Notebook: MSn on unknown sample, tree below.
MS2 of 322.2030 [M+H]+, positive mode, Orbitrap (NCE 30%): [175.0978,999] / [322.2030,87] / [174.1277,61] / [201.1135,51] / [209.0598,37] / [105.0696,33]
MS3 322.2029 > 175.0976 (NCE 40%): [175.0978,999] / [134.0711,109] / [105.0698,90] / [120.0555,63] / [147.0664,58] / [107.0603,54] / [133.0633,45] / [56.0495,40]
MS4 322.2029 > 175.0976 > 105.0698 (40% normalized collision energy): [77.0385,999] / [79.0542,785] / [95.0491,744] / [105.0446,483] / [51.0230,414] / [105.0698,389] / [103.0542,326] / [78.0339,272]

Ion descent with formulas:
C19H24N5+ -(C10H13N)-> C9H11N4+ -(CH2N4)-> C8H9+
Question: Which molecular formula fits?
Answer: C19H23N5
Question: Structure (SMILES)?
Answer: Cc1cc2c(N3CCN(CCc4ccccc4)CC3)nccn2n1
Question: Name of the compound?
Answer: 1-{2-methylpyrazolo[1,5-a]pyrazin-4-yl}-4-(2-phenylethyl)piperazine
